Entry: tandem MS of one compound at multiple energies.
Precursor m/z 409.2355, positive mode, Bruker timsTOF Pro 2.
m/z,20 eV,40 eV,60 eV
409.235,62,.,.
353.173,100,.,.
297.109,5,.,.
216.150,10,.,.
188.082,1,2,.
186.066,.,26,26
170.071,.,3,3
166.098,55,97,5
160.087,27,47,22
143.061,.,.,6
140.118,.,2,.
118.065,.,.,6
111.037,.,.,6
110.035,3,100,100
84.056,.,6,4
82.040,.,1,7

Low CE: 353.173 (C18H21N6O2+) most intense. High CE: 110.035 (C4H4N3O+) most intense.
Q: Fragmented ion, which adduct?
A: [M+H]+
Q: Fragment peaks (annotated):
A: 353.173 C18H21N6O2+, 216.150 C13H18N3+, 186.066 C10H8N3O+, 166.098 C8H12N3O+, 160.087 C9H10N3+, 110.035 C4H4N3O+
Q: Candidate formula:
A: C22H28N6O2
Q: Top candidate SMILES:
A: CC(C)Cn1nccc1NC(=O)C(=O)Nc1cc(-c2ccccc2)nn1C(C)(C)C
